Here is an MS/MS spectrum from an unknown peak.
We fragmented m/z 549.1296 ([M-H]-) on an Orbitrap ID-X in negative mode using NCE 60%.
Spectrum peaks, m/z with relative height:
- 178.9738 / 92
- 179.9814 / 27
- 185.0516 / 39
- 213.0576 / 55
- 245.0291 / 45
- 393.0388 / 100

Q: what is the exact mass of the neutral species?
550.1369
Assign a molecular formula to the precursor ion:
C25H22FN8O2S2-
For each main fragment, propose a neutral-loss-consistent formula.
178.9738 C7H3N2S2-
How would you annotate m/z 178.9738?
C7H3N2S2-
Precursor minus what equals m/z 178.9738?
C18H19FN6O2
Provide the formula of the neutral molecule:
C25H23FN8O2S2
Determine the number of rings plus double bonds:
18
Class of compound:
Pyridazines and derivatives
Functional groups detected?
tertiary amine; urea; benzene ring; morpholine; thiazole; aryl fluoride
Structure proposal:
O=C(NCCN1CCOCC1)Nc1nc2ccc(Sc3nnc4ccc(-c5ccc(F)cc5)nn34)cc2s1
